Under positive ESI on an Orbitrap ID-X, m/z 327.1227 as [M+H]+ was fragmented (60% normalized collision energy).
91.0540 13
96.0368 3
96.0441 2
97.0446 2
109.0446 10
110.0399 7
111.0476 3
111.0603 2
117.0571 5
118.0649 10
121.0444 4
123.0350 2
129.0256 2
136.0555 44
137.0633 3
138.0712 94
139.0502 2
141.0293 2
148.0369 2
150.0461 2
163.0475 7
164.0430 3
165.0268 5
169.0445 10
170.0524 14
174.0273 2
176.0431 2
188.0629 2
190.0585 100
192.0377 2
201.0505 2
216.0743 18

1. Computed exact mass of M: 326.1155
2. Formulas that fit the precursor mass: C15H14F4N4 (-0.1 ppm), C10H20FN4O5P (-0.3 ppm), C12H15F5N4O (-3.6 ppm), C13H27O3PS2 (+4.6 ppm), C12H16ClFN8 (-5.0 ppm); 30 CHNOPSFCl formulas within 5 ppm
3. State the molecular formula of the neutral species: C15H14F4N4
4. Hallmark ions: 109.0446 = fluorobenzyl
5. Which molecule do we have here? 2-[4-(4-fluorophenyl)piperazin-1-yl]-4-(trifluoromethyl)pyrimidine
6. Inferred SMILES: C1CN(c2ccc(F)cc2)CCN1c1nccc(C(F)(F)F)n1
